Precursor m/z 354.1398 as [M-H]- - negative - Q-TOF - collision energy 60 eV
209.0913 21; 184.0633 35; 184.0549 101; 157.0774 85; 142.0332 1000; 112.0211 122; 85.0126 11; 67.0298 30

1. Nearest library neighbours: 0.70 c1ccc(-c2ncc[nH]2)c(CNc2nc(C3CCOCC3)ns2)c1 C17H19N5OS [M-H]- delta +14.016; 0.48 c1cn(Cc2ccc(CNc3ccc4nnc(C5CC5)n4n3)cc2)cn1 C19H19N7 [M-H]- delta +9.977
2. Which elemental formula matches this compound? C18H21N5OS
3. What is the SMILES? Cc1cc(-n2cccn2)ccc1CNc1nc(C2CCOCC2)ns1
4. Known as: N-{[2-methyl-4-(1H-pyrazol-1-yl)phenyl]methyl}-3-(oxan-4-yl)-1,2,4-thiadiazol-5-amine
